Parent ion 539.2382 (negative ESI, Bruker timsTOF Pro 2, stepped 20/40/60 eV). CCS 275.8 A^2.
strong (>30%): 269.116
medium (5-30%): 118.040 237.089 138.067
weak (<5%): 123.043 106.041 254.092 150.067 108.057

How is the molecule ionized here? [2M-H]-. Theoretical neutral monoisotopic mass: 270.1229. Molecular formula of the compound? C13H14N6O. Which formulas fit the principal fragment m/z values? 269.116 C13H13N6O-; 237.089 C12H9N6-; 138.067 C6H8N3O-; 118.040 C6H4N3-; 106.041 C5H4N3-. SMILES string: COC1CC(c2ncn[nH]2)N(c2ccc(C#N)nc2)C1. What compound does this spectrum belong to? 5-[(2S,4R)-4-methoxy-2-(1H-1,2,4-triazol-5-yl)pyrrolidin-1-yl]pyridine-2-carbonitrile.
